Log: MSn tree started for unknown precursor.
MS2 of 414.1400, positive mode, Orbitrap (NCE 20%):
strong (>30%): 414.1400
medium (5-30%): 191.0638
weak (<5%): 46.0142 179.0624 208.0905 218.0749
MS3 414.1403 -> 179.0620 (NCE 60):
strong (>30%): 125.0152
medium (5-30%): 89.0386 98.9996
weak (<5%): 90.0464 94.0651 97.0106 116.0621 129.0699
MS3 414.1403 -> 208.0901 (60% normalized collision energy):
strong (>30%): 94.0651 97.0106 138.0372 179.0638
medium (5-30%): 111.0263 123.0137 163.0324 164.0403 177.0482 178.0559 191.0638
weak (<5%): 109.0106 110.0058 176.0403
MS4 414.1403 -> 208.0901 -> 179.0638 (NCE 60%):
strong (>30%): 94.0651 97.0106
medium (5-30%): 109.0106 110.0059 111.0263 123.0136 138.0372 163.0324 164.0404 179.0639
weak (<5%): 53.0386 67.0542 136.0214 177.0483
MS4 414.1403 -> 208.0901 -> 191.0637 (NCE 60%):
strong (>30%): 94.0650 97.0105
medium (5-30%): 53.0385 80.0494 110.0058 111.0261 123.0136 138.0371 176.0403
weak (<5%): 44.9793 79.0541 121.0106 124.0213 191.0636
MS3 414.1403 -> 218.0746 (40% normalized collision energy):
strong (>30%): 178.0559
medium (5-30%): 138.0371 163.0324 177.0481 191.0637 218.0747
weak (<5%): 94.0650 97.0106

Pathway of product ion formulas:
C22H25ClN3OS+ -(C11H13N3OS)-> C11H12Cl+
C22H25ClN3OS+ -(C12H11ClO)-> C10H14N3S+ -(CH3N)-> C9H11N2S+
C22H25ClN3OS+ -(C12H11ClO)-> C10H14N3S+ -(H3N)-> C10H11N2S+
C22H25ClN3OS+ -(C11H13ClO)-> C11H12N3S+
Adduct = [M+H]+
Formula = C22H24ClN3OS
Smiles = Cn1cc(-c2cccs2)nc1CCNC(=O)C1(c2ccc(Cl)cc2)CCCC1
